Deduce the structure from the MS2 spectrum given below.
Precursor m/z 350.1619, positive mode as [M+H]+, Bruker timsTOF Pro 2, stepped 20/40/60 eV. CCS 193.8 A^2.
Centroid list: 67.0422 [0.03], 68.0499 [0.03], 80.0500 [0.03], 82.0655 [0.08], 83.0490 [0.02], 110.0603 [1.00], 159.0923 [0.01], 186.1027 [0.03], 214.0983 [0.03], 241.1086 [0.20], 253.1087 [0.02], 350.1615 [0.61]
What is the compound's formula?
C19H19N5O2
Canonical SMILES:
CCc1cnc(Cn2cnc3c(cnn3-c3cc(C)cc(C)c3)c2=O)o1
